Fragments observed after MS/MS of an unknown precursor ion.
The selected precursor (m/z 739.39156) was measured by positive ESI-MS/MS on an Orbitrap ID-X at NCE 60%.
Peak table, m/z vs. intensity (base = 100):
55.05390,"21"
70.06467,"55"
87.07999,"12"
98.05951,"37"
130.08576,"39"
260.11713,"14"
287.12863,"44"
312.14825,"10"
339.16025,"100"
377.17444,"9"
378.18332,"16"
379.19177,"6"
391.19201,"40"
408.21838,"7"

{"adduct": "[M+H]+", "formula": "C40H50N8O6", "smiles": "COC(=O)NC(C(=O)N1CCCC1c1ncc(-c2ccc(-c3ccc(-c4cnc(C5CCCN5C(=O)C(NC(=O)OC)C(C)C)[nH]4)cc3)cc2)[nH]1)C(C)C", "name": "Daclatasvir"}
